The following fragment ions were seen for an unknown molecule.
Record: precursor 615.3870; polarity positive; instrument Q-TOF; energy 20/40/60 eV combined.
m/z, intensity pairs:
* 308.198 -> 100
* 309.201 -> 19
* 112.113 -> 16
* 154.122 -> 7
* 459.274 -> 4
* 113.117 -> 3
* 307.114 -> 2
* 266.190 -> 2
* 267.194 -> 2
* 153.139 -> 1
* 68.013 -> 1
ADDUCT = [2M+H]+
FORMULA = C16H25N3O3
SMILES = CC(=O)N1CCC(NC(=O)c2conc2C(C)C)C(C)(C)C1
